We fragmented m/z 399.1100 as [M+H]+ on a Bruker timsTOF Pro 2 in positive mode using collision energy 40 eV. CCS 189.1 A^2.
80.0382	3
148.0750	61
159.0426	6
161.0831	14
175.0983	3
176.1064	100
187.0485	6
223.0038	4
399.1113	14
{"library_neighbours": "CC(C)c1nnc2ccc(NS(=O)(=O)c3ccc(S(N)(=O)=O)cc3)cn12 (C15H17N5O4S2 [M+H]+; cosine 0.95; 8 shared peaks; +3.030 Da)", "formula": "C17H17F3N4O2S", "smiles": "CC(C)c1nnc2ccc(NS(=O)(=O)c3ccc(CC(F)(F)F)cc3)cn12"}
